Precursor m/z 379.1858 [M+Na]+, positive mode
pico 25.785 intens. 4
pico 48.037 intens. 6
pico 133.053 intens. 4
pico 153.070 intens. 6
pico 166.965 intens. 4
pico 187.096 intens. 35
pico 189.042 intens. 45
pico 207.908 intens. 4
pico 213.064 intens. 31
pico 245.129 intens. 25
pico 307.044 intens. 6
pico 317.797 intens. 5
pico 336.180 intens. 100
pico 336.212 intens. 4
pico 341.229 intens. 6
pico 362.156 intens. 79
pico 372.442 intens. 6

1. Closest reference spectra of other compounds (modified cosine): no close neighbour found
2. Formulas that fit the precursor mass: C13H27F3N6S (-1.2 ppm), C18H24N6O2 (+1.4 ppm), C16H34FO3PS (+4.3 ppm); 49 CHNOPSFCl formulas within 10 ppm
3. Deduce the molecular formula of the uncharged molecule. C18H24N6O2
4. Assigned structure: CCc1nc2n(n1)CCCC2NC(=O)C(Cc1ccccc1)NC(N)=O
5. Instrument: Bruker timsTOF Pro 2
6. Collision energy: 40 eV
7. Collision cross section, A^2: 259.0
